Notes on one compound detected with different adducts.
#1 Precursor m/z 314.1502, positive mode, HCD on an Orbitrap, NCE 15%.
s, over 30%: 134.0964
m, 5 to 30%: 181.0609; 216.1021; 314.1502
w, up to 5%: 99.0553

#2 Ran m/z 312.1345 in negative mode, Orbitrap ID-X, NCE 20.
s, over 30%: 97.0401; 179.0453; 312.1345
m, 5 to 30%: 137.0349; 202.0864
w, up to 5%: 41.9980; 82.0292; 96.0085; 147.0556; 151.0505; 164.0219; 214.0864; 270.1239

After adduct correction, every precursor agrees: 313.1429 from 314.1502 as [M+H]+, 313.1418 from 312.1345 as [M-H]-.
- MolecularFormula: C17H19N3O3
- Main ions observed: from the [M+H]+ precursor, 216.1021 C13H14NO2+; 181.0609 C8H9N2O3+; 134.0964 C9H12N+
- Structure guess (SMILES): CCc1ccc(N2CC(C(=O)Nc3cc(C)on3)CC2=O)cc1
